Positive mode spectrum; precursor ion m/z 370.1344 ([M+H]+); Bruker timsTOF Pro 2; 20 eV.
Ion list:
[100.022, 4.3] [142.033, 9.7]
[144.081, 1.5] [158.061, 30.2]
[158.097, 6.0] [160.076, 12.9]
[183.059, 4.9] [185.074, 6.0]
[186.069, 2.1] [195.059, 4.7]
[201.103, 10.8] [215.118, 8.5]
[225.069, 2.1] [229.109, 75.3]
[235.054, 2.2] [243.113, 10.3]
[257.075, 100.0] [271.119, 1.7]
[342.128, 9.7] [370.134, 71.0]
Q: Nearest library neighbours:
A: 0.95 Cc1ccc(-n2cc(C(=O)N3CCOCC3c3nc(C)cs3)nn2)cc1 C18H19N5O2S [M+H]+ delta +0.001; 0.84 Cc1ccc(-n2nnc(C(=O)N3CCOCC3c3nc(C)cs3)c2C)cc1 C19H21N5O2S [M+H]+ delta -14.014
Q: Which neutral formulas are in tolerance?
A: C18H19N5O2S (+3.2 ppm), C25H20ClN (-3.5 ppm), C15H25F2NO3S2 (+7.4 ppm); 94 CHNOPSFCl formulas within 10 ppm
Q: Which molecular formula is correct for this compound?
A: C18H19N5O2S
Q: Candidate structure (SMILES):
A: Cc1cccc(-n2cc(C(=O)N3CCOCC3c3nc(C)cs3)nn2)c1
